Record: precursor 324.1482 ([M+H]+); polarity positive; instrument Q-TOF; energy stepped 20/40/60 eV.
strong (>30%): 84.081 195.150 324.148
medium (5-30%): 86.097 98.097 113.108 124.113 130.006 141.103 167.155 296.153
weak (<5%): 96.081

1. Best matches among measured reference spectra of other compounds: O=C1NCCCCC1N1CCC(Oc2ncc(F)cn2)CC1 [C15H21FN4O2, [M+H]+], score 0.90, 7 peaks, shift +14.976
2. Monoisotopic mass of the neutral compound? 323.1401
3. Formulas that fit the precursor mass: C16H22ClN3O2 (+2.7 ppm), C12H20F3N5S (+5.5 ppm), C11H22FN5O3S (-5.6 ppm), C13H22FNO7 (+9.0 ppm), C21H22ClN (-9.8 ppm); 36 CHNOPSFCl formulas within 10 ppm
4. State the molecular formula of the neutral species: C16H22ClN3O2
5. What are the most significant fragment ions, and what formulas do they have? 195.150 C11H19N2O+; 167.155 C10H19N2+; 141.103 C7H13N2O+; 98.097 C6H12N+; 84.081 C5H10N+
6. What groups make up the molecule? lactam, tertiary amine, pyridine, piperidine, aryl chloride
7. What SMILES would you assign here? O=C1NCCCCC1N1CCC(Oc2cncc(Cl)c2)CC1
8. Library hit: 3-{4-[(5-chloropyridin-3-yl)oxy]piperidin-1-yl}azepan-2-one
